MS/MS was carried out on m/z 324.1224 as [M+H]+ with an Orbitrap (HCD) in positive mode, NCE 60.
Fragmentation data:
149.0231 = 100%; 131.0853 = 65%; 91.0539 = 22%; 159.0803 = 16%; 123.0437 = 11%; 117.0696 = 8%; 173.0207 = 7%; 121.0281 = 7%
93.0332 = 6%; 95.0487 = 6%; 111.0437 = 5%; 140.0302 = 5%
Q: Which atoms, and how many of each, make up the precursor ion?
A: C19H18NO4+
Q: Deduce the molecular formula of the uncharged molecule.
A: C19H17NO4
Q: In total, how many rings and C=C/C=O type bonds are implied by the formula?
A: 12
Q: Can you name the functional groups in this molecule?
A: amide, benzene ring, furan
Q: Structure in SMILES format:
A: CC(Cc1cc2ccccc2o1)NC(=O)c1ccc2c(c1)OCO2
